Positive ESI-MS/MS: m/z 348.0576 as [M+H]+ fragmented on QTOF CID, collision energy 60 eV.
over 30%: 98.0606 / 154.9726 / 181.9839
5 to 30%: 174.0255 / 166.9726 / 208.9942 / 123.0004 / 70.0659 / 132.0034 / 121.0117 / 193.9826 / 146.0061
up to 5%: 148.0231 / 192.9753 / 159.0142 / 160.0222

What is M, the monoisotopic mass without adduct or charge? 347.0495. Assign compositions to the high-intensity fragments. 208.9942 C9H6ClN2S+; 174.0255 C9H6N2S+; 166.9726 C8H4ClS+; 98.0606 C5H8NO+; 70.0659 C4H8N+. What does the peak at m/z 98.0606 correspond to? C5H8NO+. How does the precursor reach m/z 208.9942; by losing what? C7H9NO2. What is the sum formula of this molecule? C16H14ClN3O2S. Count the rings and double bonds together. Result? 11. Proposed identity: 6-{[3-(3-chloro-1-benzothiophen-2-yl)-1,2,4-oxadiazol-5-yl]methyl}piperidin-2-one. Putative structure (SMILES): c1ccc2c(Cl)c(-c3noc(CC4CCCC(=O)N4)n3)sc2c1.
